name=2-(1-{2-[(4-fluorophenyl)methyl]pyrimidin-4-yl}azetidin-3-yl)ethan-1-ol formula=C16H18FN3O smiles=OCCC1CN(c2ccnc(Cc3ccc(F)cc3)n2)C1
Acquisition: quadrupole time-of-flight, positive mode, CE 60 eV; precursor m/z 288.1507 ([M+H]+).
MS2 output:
Mz: [81.0458,83.0297,93.0453,109.0456,187.0676,204.0936,216.0939]
relInt: [4,6,3,100,14,3,8]
ann: [null,null,null,"C7H6F+","C11H8FN2+","C11H11FN3+","C12H11FN3+"]
CCS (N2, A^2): 171.8
